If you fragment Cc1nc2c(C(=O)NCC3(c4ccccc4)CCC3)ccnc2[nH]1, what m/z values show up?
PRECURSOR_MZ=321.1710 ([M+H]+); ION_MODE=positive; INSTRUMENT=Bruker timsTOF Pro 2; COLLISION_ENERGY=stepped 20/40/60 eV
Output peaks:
above 30% of base peak: 321.172 [C19H21N4O+]; 91.054 [C7H7+]; 160.051 [C8H6N3O+]; 132.056 [C7H6N3+]
5-30%: 177.078 [C8H9N4O+]; 159.067 [C8H7N4+]; 145.102 [C11H13+]; 105.045; 293.140 [C17H17N4O+]; 275.129 [C17H15N4+]; 117.070 [C9H9+]; 115.054 [C9H7+]
below 5%: 303.161 [C19H19N4+]; 67.054 [C5H7+]; 65.039 [C5H5+]
